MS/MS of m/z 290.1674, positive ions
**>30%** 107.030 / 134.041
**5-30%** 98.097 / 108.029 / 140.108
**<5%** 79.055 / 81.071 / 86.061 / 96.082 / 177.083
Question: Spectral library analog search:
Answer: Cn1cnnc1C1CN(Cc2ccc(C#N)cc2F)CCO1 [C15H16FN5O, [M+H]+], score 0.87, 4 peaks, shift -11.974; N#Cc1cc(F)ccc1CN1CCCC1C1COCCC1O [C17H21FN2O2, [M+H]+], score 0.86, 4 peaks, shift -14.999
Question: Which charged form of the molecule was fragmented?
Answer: [M+H]+
Question: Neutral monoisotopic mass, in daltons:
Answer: 289.1590
Question: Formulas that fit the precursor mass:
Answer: C15H25ClFNO (-2.6 ppm), C8H22ClF2N7 (+2.8 ppm), C16H20FN3O (+3.7 ppm), C16H23N3S (-4.0 ppm), C19H19N3 (+7.7 ppm); 13 CHNOPSFCl formulas within 10 ppm
Question: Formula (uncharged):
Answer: C16H20FN3O
Question: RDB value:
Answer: 8
Question: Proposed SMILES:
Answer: CC(=O)N1CCN(Cc2ccc(F)cc2C#N)C(C)(C)C1
Question: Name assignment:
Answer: 2-[(4-acetyl-2,2-dimethylpiperazin-1-yl)methyl]-5-fluorobenzonitrile
Question: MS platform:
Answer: Bruker timsTOF Pro 2
Question: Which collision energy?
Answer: 60 eV
